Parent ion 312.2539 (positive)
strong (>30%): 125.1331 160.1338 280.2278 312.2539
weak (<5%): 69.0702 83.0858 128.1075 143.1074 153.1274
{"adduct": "[M+H]+", "neutral_mass": "311.2460", "formula": "C18H33NO3", "neutral_losses": "CH4O (methanol) to 280.2278", "rdbe": "3", "smiles": "COCC(NC(=O)C1CC(C)CC(C)(C)C1)C1CCOCC1", "instrument": "Bruker timsTOF Pro 2", "collision_energy": "20 eV", "ccs": "179.8"}
